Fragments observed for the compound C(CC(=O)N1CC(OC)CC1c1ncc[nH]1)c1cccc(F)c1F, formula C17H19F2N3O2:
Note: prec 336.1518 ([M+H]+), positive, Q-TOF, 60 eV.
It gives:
68.050=21  69.045=29  74.061=7  75.023=4  78.034=21  91.054=7  95.061=13  100.076=7  101.039=29  107.061=5  115.036=6  119.061=100  121.045=16  127.036=15  129.045=4  141.051=50
Ion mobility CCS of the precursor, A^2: 168.8
